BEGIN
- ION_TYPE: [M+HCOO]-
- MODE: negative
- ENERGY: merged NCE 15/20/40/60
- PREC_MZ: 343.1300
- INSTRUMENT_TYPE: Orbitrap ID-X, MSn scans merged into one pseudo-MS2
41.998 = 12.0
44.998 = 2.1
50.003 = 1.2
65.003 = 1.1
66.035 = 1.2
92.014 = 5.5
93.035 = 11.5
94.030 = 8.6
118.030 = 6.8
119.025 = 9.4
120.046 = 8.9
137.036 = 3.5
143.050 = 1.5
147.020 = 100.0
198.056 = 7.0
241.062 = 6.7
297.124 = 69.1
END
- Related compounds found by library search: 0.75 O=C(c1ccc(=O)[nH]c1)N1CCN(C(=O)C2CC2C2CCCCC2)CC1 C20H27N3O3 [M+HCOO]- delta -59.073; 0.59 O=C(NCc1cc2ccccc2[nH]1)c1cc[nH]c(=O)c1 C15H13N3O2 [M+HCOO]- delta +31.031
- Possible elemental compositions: C17H18N2O3 (+0.2 ppm), C10H18N8OS (-2.1 ppm), C13H22F3O2P (+2.8 ppm); 16 CHNOPSFCl formulas within 5 ppm
- Which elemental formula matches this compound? C17H18N2O3
- Which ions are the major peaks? 297.124 C17H17N2O3-, 147.020 C7H3N2O2-, 41.998 CNO-
- Can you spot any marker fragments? 41.998 = cyanate
- Connectivity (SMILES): CC1(C)CC(NC(=O)c2cc[nH]c(=O)c2)c2ccccc2O1
